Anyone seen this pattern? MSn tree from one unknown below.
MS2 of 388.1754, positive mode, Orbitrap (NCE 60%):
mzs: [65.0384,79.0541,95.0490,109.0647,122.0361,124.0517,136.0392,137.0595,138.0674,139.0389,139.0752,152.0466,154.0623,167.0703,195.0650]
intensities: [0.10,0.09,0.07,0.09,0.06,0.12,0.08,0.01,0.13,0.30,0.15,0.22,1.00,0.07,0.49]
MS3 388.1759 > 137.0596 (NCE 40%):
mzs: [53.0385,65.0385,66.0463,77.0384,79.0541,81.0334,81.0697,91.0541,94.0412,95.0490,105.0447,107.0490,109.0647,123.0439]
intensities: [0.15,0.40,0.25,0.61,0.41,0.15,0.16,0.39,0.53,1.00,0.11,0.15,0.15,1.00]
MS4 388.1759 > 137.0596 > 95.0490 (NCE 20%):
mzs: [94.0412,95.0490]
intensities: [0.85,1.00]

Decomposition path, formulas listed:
C21H26NO6+ -(C13H17NO4)-> C8H9O2+ -(C2H2O)-> C6H7O+
adduct	[M+H]+
formula	C21H25NO6
smiles	c1cc(NC(=O)c2cc(OC)c(OC)c(OC)c2)ccc1C(=O)OCC(C)C
